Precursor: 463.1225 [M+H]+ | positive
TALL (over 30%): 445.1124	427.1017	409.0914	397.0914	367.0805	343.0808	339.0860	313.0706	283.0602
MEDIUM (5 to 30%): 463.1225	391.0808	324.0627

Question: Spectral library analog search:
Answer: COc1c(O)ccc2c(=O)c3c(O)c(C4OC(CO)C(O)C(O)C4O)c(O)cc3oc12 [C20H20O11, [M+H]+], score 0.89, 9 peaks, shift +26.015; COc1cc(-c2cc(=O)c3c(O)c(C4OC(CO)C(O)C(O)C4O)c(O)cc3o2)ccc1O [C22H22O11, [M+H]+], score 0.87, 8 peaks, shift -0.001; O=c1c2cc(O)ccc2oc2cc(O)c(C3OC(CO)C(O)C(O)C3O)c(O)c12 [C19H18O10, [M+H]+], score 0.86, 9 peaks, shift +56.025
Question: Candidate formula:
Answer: C22H22O11
Question: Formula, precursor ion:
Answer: C22H23O11+
Question: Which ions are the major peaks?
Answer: 445.1124 C22H21O10+, 427.1017 C22H19O9+, 409.0914 C22H17O8+, 397.0914 C21H17O8+, 367.0805 C20H15O7+, 343.0808 C18H15O7+, 313.0706 C17H13O6+, 283.0602 C16H11O5+
Question: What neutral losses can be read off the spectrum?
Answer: H2O (water) to 445.1124; H4O2 (two waters) to 427.1017; C6H12O6 (a hexose) to 283.0602
Question: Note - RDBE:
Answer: 12
Question: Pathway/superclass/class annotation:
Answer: Shikimates and Phenylpropanoids / Flavonoids
Question: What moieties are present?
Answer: phenol; alcohol; methoxy; benzene ring
Question: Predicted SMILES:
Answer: COc1cc2oc(-c3ccc(O)c(O)c3)cc(=O)c2c(O)c1C1OC(CO)C(O)C(O)C1O
Question: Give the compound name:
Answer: Swertiajaponin
Question: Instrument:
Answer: Orbitrap ID-X
Question: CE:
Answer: NCE 15/20/30/60 merged
